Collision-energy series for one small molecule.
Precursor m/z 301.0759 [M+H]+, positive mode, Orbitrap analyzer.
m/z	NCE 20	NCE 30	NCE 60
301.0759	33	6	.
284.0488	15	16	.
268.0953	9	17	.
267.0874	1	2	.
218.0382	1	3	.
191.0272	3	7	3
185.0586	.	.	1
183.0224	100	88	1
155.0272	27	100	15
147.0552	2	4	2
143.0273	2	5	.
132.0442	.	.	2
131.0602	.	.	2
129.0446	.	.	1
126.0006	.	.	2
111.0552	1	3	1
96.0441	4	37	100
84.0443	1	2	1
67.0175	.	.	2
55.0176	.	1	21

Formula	C14H12N4O2S
Smiles	Cc1cc(=O)nc(SCC(=O)Nc2ccccc2C#N)[nH]1
